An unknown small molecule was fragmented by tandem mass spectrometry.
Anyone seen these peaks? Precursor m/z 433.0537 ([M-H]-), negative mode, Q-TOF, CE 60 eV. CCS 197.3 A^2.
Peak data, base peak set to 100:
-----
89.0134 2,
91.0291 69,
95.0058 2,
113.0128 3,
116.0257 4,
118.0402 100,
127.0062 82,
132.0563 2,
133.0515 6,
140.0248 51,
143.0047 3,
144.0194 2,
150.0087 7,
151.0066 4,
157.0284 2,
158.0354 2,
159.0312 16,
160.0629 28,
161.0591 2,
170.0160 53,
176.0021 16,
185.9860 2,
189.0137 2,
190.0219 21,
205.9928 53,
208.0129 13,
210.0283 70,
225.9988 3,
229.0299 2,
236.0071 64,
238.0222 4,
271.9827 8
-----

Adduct [M-H]- -> M = 433.0537 + 1.0073 = 434.0610 Da
Got 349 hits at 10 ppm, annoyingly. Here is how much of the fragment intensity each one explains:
C17H12F2N6O4S +0.2 ppm, 100%
C19H18N2O6S2 +0.8 ppm, 100%
C17H10ClF3N8O -1.9 ppm, 99%
Candidates C17H10ClF3N8O and C19H18N2O6S2 share identical fragment coverage; final call C17H10ClF3N8O (-1.9 ppm, RDBE 15).
So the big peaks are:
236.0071 C10HF3N3O-, loss of C7H8ClN5
210.0283 C9H3F3N3-, loss of C8H6ClN5O
208.0129 C9HF3N3-, loss of C8H8ClN5O
205.9928 C9H2ClFN3-, loss of C8H7F2N5O
190.0219 C9H2F2N3-, loss of C8H7ClFN5O
176.0021 C8H3ClN3-, loss of C9H6F3N5O
160.0629 C7H6N5-, loss of C10H3ClF3N3O
140.0248 C8H2N3-, loss of C9H7ClF3N5O
91.0291 C5H3N2-, loss of C12H6ClF3N6O
Give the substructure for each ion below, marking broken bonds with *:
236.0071 *C(=O)c1cnn(-c2ncccc2*)c1C(F)(F)F
210.0283 *c1cccnc1-n1ncc(*)c1C(F)(F)F
208.0129 *c1cccnc1-n1ncc(*)c1C(F)(F)F
176.0021 *c1cnn(-c2ncccc2Cl)c1*
Annotation: O=C(Nc1ccc(-n2cncn2)nc1)c1cnn(-c2ncccc2Cl)c1C(F)(F)F, C17H10ClF3N8O
A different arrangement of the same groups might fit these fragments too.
